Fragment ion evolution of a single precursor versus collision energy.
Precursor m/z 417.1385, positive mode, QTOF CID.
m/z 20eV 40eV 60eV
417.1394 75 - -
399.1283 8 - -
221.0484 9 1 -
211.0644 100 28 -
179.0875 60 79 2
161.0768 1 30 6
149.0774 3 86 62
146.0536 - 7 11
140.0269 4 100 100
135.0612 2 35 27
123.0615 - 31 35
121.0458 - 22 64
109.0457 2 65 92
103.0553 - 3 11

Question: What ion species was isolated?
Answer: [M+H]+
Question: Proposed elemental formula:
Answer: C22H22ClFN2O3
Question: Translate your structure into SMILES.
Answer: O=C1C(NC(=O)C2(c3ccc(F)cc3)CCOCC2)CCN1c1ccccc1Cl
Question: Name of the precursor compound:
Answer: N-[1-(2-chlorophenyl)-2-oxopyrrolidin-3-yl]-4-(4-fluorophenyl)oxane-4-carboxamide
